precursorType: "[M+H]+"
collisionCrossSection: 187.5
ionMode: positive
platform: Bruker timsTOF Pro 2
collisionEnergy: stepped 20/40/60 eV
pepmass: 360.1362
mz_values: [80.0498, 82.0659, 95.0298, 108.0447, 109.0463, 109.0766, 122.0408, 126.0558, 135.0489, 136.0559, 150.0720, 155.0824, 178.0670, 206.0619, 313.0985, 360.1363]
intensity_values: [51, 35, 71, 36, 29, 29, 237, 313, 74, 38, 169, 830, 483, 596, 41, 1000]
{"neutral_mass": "359.1281", "precursor_ion": "C18H19FN3O4+", "fragments": "206.0619 C11H9FNO2+, 178.0670 C10H9FNO+, 122.0408 C7H5FN+", "formula": "C18H18FN3O4", "rdbe": "11", "groups": "amide; lactam; alcohol; benzene ring; aryl fluoride", "smiles": "C1(=O)C(C(=O)N2CC(c3cc(CO)on3)C2)CCN1c1ccc(F)cc1", "name": "1-(4-fluorophenyl)-3-{3-[5-(hydroxymethyl)-1,2-oxazol-3-yl]azetidine-1-carbonyl}pyrrolidin-2-one"}
